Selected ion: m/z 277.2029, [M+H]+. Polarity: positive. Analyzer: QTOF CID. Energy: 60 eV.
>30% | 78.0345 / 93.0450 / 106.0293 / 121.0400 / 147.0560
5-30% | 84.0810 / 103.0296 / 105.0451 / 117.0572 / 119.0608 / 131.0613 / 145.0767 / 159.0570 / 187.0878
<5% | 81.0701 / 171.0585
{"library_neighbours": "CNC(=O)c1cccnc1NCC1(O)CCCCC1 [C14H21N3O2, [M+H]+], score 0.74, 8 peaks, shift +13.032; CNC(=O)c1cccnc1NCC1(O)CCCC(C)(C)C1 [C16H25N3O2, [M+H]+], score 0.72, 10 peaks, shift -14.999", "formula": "C15H24N4O", "fragments": "159.0570 C9H7N2O+; 147.0560 C8H7N2O+; 145.0767 C9H9N2+; 121.0400 C6H5N2O+; 119.0608 C7H7N2+; 106.0293 C6H4NO+; 93.0450 C5H5N2+; 78.0345 C5H4N+", "smiles": "CC1(C)CC(Nc2ncccc2C(N)=O)CC(C)(C)N1"}
